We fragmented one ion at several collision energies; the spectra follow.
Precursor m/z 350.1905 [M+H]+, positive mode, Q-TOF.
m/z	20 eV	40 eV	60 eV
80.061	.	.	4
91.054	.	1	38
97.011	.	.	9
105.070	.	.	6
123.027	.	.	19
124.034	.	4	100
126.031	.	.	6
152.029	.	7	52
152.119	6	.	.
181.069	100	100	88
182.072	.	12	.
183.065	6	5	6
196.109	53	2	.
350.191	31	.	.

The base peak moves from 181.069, C10H13OS+, at the lowest energy to 124.034, C7H8S+, at the highest.
- What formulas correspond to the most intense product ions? 196.109 C9H14N3O2+; 181.069 C10H13OS+; 124.034 C7H8S+; 123.027 C7H7S+; 91.054 C7H7+
- what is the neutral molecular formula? C18H27N3O2S
- Structure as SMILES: N1(C(=O)c2cc(CC)c(CCC)s2)CCC(N2CCNC2=O)CC1
